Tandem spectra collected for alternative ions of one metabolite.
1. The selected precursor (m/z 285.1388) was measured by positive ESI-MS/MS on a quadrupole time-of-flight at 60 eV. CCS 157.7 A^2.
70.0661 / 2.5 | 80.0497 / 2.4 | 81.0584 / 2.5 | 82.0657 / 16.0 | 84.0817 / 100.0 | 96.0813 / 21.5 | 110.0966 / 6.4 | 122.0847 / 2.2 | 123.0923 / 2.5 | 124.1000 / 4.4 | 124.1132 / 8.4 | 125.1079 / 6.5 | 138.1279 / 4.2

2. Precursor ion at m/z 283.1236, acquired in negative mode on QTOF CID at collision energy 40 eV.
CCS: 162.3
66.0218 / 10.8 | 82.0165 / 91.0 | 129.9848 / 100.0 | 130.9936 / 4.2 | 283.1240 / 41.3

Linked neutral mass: 284.1315 from 285.1388 as [M+H]+, 284.1309 from 283.1236 as [M-H]-
FORMULA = C12H20N4O2S
FRAGMENTS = from the [M-H]- precursor, 130.9936 C3H3N2O2S-, 129.9848 C3H2N2O2S-, 66.0218 C3H2N2-
SMILES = CCC1CN2CCCC2CN1S(=O)(=O)c1ncc[nH]1
